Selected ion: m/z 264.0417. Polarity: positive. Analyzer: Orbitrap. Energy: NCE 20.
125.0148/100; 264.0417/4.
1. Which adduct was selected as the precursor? [M+H]+
2. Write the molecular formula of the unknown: C13H10ClNO3
3. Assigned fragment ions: 125.0148 C7H6Cl+
4. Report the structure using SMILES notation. O=C(O)c1ccc(=O)n(Cc2ccccc2Cl)c1
